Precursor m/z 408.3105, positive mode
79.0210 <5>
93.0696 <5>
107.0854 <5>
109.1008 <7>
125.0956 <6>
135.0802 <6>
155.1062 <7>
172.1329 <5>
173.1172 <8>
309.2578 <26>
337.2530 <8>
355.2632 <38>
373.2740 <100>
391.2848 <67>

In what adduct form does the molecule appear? [M+NH4]+. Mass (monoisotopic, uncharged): 390.2770. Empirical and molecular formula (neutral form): C24H38O4. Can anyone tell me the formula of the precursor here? C24H42NO4+. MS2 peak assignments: 391.2848 C24H39O4+; 373.2740 C24H37O3+; 355.2632 C24H35O2+. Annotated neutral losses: H3N (ammonia from the adduct) to 391.2848. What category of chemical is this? Lipids and lipid-like molecules > Steroids and steroid derivatives > Bile acids, alcohols and derivatives. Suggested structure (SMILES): CC(CCC(=O)O)C1CCC2C3CCC4CC(O)CCC4(C)C3CC(=O)C12C. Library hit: 12-Ketolithocholic acid. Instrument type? Orbitrap ID-X. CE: NCE 15%.
